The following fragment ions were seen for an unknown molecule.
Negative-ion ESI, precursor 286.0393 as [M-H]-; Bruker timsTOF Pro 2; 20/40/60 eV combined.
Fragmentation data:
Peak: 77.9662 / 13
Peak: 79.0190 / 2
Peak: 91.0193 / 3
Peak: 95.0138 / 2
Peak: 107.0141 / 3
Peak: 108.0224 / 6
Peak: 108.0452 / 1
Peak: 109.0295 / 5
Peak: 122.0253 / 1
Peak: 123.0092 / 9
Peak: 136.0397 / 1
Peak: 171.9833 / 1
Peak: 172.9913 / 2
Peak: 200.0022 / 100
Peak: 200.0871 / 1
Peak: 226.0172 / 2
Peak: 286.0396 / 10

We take [M-H]-, so the intact neutral weighs 286.0393 + 1.0073 = 287.0466 Da.
Taking C11H13NO6S from the 45 candidates at 10 ppm (+0.8 ppm error, RDBE 6).
Can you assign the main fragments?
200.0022 C7H6NO4S-, loss of C4H6O2
109.0295 C6H5O2-, loss of C5H7NO4S
108.0224 C6H4O2-, loss of C5H8NO4S
77.9662 NO2S-, loss of C11H12O4
Which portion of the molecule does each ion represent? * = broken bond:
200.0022 *NS(=O)(=O)c1cccc2c1OCO2
77.9662 *NS(*)(=O)=O
The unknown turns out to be 3-(1,3-dioxaindane-4-sulfonamido)butanoic acid; its formula is C11H13NO6S and its SMILES is S(=O)(=O)(NC(C)CC(=O)O)c1cccc2c1OCO2.
